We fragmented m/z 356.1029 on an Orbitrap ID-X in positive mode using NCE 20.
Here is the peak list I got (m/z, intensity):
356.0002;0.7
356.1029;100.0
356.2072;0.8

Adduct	[M+H]+
Neutral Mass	355.0957
Candidate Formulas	C21H13N3O3 (-0.2 ppm), C14H18F4NO3P (-1.2 ppm), C14H13N9OS (-2.1 ppm); 50 CHNOPSFCl formulas within 5 ppm
Formula	C21H13N3O3
Precursor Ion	C21H14N3O3+
